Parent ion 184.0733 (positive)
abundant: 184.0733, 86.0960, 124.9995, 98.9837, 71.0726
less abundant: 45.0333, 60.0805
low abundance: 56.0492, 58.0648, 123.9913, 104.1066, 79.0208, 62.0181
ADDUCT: [M]+
FORMULA: C5H15NO4P+
FRAGMENTS: 124.9995 C2H6O4P+; 98.9837 H4O4P+; 86.0960 C5H12N+; 71.0726 C4H9N+; 60.0805 C3H10N+; 58.0648 C3H8N+; 56.0492 C3H6N+; 45.0333 C2H5O+
NEUTRAL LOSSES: C3H9N (trimethylamine) to 124.9995, H3O4P (phosphoric acid) to 86.0960
DIAGNOSTIC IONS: 104.1066 = choline, 60.0805 = protonated trimethylamine, 58.0648 = dimethyliminium
CLASS: Organonitrogen compounds
SMILES: C[N+](C)(C)CCOP(=O)(O)O
NAME: phosphocholine
INSTRUMENT: Orbitrap ID-X
COLLISION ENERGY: stepped or merged NCE 20/30/60
